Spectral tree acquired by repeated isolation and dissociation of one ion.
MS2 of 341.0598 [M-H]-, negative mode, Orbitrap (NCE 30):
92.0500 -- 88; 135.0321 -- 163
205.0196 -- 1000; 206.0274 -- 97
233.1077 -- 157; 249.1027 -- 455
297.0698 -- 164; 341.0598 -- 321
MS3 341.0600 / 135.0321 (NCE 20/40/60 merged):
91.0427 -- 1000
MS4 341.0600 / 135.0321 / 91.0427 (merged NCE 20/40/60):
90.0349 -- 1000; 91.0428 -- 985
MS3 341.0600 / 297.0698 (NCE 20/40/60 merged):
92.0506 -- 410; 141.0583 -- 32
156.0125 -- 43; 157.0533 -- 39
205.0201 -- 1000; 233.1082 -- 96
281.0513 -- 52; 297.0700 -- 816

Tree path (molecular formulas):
C17H13N2O4S-, minus C10H8NO2S gives C7H5NO2-, minus CO2 gives C6H5N-
C17H13N2O4S-, minus CO2 gives C16H13N2O2S-
formula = C17H14N2O4S
name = 3-(6-methylquinoline-8-sulfonamido)benzoic acid
smiles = Cc1cc(S(=O)(=O)Nc2cccc(C(=O)O)c2)c2ncccc2c1
